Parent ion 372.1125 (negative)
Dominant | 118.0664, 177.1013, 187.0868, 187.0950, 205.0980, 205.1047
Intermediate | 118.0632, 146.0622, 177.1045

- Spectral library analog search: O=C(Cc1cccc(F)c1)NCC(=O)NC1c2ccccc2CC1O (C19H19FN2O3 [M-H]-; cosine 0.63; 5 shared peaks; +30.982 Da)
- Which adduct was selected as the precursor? [M-H]-
- Neutral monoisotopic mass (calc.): 373.1193
- Formula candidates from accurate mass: C12H20ClN9OS (-0.6 ppm), C19H20ClN3O3 (+1.2 ppm), C17H16FN5O4 (+3.1 ppm), C17H25ClNO4P (-3.2 ppm), C20H23NO2S2 (+7.4 ppm); 103 CHNOPSFCl formulas within 10 ppm
- Write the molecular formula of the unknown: C19H20ClN3O3
- Assign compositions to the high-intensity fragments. 205.0980 C11H13N2O2-; 187.0868 C11H11N2O-; 118.0664 C8H8N-
- Unsaturation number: 11
- What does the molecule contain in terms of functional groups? amide, alcohol, urea, benzene ring, aryl chloride
- Tentative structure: O=C(CNC(=O)NCc1ccc(Cl)cc1)NC1c2ccccc2CC1O
- Instrument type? Bruker timsTOF Pro 2
- Energy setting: 40 eV
- Collision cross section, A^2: 193.5
